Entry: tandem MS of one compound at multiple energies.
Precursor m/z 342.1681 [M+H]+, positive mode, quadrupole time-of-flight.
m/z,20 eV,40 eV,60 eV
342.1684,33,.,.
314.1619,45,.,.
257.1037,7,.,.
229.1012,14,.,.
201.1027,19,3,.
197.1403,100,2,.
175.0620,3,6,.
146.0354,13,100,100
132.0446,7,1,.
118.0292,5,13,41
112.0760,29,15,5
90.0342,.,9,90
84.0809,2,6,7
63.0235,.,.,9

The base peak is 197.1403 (C9H17N4O+) when the collision energy is low and 146.0354 (C7H4N3O+) when it is high.
Exercise: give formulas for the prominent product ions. 197.1403 C9H17N4O+, 146.0354 C7H4N3O+, 118.0292 C7H4NO+, 112.0760 C6H10NO+, 90.0342 C6H4N+
What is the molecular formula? C16H19N7O2
Best-matching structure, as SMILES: CN(C)c1noc(C2CCN(C(=O)c3cccc4nn[nH]c34)CC2)n1
